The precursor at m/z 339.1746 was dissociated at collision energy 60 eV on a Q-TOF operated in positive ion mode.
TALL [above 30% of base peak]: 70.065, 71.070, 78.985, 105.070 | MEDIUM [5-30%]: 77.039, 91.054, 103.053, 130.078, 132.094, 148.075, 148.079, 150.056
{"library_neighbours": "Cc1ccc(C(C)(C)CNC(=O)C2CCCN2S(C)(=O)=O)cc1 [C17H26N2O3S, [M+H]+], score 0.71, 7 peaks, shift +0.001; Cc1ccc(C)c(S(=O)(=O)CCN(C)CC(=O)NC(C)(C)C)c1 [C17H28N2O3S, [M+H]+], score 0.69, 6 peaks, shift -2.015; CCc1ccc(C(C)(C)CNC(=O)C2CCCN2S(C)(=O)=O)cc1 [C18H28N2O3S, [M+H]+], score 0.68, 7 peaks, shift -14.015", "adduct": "[M+NH4]+", "neutral_mass": "321.1399", "candidate_formulas": "C15H17F2N5O (+2.0 ppm), C11H22F3NO6 (+2.7 ppm), C17H23NO3S (+2.8 ppm), C18H16FN5 (+5.6 ppm), C17H20FNO4 (+9.8 ppm); 31 CHNOPSFCl formulas within 10 ppm", "formula": "C17H23NO3S", "fragments": "105.070 C8H9+, 78.985 CH3O2S+, 70.065 C4H8N+", "groups": "amide, sulfone, benzene ring", "smiles": "Cc1ccc(C(=O)N(CCS(C)(=O)=O)C2CC2)c2c1CCC2", "name": "N-cyclopropyl-N-(2-methanesulfonylethyl)-7-methyl-2,3-dihydro-1H-indene-4-carboxamide"}
